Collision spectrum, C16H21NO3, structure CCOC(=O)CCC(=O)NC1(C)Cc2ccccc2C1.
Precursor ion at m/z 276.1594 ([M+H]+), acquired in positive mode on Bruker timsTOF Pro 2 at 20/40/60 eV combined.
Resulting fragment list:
72.045:3[C3H6NO+] 73.029:6[C3H5O2+] 91.055:57[C7H7+] 100.040:34[C4H6NO2+] 101.024:42[C4H5O3+] 115.055:7[C9H7+] 116.062:12[C9H8+] 128.063:2[C10H8+] 129.057:51[C9H7N+] 131.086:100[C10H11+] 146.081:6[C6H12NO3+] 230.118:2[C14H16NO2+]
